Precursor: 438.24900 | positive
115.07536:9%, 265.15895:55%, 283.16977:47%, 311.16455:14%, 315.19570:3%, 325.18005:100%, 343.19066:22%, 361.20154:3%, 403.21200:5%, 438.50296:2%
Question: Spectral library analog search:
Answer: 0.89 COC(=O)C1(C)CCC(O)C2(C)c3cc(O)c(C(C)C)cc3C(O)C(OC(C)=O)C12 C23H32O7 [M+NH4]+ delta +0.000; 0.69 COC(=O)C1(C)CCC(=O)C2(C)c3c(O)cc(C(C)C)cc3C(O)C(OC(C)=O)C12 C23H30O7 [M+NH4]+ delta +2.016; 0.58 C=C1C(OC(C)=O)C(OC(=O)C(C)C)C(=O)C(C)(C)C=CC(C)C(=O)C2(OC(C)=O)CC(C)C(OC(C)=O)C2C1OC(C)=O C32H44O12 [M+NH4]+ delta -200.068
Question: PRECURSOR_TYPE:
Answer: [M+NH4]+
Question: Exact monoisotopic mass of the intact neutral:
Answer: 420.2148
Question: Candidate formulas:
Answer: C23H32O7 (+0.9 ppm), C11H33ClN10O3S (+1.3 ppm), C24H31ClF2N2 (+1.9 ppm); 54 CHNOPSFCl formulas within 5 ppm
Question: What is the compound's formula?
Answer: C23H32O7
Question: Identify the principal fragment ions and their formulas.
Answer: 325.18005 C21H25O3+, 283.16977 C19H23O2+, 265.15895 C19H21O+
Question: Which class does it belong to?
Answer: Diterpenoids
Question: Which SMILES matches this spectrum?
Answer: COC(=O)C1(C)CCC(O)C2(C)c3c(O)cc(C(C)C)cc3C(O)C(OC(C)=O)C12
Question: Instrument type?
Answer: Orbitrap ID-X
Question: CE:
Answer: NCE 20
